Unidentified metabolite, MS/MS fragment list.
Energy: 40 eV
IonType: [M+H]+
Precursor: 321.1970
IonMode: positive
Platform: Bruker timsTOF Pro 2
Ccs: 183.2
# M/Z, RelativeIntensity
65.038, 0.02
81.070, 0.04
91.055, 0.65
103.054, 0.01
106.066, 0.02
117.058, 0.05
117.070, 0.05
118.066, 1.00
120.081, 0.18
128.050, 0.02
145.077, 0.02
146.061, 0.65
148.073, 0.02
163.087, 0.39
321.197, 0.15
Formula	C21H24N2O
Smiles	c1ccccc1CC1CCCC1NC(=O)C1CC1c1cccnc1
